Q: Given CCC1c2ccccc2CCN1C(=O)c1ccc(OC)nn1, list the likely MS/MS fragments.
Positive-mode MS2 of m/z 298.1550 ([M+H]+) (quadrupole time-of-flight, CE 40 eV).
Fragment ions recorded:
81.045: 7, 91.055: 47, 103.054: 8, 105.070: 52, 109.040: 26, 115.055: 21, 117.070: 100, 128.063: 10, 129.070: 11, 130.078: 35, 137.035: 22, 143.086: 12, 145.102: 35
